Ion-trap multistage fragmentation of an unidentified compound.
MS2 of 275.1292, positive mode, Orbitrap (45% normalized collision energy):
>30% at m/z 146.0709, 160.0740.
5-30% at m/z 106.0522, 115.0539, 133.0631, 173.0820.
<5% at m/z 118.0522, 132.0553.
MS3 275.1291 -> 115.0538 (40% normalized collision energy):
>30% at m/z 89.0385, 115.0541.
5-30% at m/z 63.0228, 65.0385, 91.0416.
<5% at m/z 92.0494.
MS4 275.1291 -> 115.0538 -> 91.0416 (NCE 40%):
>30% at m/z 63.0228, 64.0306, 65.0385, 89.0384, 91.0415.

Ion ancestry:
C17H15N4+ -(C8H8N4)-> C9H7+
Which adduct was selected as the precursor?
[M+H]+
What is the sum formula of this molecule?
C17H14N4
Inferred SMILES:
C(#Cc1ccccc1)CNc1ccc(-n2cncn2)cc1
Compound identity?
N-(3-phenylprop-2-yn-1-yl)-4-(1H-1,2,4-triazol-1-yl)aniline
